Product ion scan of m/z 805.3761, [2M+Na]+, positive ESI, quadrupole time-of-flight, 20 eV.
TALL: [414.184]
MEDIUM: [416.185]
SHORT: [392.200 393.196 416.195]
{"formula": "C20H29N3O3S", "rdbe": "8"}
